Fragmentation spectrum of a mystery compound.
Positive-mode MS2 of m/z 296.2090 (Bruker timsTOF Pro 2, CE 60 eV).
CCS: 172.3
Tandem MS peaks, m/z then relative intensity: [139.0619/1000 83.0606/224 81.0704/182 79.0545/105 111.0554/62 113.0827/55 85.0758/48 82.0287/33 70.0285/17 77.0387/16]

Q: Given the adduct [M+H]+, what is the neutral mass? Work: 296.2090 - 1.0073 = 295.2017 Da.
Mass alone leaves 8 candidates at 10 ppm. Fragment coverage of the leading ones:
C12H30N3O3P -2.6 ppm, 63%
C14H25N5O2 +3.0 ppm, 100%
C9H26ClN9 +5.9 ppm, 60%
C13H29NO6 +7.6 ppm, 57%
The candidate C14H25N5O2 wins on explained fragment intensity; error +3.0 ppm, RDBE 5.
Breaking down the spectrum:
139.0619 C5H7N4O+, loss of C9H19NO
111.0554 C5H7N2O+, loss of C9H19N3O
83.0606 C4H7N2+, loss of C10H19N3O2
81.0704 C6H9+, loss of C8H17N5O2
79.0545 C6H7+, loss of C8H19N5O2
Product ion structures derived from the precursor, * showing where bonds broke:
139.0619 *C(=O)Nc1nnn(C)c1C
81.0704 *C1CCCCC1
Candidate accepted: Cc1c(NC(=O)NC(C)(CO)C2CCCCC2)nnn1C, C14H25N5O2.
